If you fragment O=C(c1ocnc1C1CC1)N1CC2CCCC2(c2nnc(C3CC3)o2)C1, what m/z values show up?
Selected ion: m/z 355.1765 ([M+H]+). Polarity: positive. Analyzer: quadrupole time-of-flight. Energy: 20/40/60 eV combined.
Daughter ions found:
large:
355.1774, 246.1246
medium:
218.1299, 203.1189, 136.0401, 109.0406, 108.0448, 93.0701, 80.0499
small:
217.0985, 190.1106, 189.1009, 178.0984, 175.0874, 126.0663, 111.0559, 91.0548, 81.0339, 77.0390
